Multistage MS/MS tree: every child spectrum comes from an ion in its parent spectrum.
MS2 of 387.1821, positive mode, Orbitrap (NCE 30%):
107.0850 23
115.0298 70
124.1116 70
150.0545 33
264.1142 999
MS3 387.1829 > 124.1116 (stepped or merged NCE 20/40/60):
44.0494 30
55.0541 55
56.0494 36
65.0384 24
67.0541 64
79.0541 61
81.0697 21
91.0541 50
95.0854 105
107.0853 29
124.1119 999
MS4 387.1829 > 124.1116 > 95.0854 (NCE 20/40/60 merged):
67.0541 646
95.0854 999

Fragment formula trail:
C20H24FN4O3+ -(C12H10FN3O3)-> C8H14N+ -(CH3N)-> C7H11+
1. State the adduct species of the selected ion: [M+H]+
2. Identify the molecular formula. C20H23FN4O3
3. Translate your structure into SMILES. COc1cccc(NC(=O)N2CC3CCCC3(COc3ncc(F)cn3)C2)c1
